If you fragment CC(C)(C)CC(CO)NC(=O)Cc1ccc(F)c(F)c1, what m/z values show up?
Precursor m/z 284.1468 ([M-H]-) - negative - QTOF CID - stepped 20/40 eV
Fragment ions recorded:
strong (>30%): 107.0295 [C7H4F-] 127.0376 [C7H5F2-] 156.1027 [C8H14NO2-]
Collision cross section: 166.3
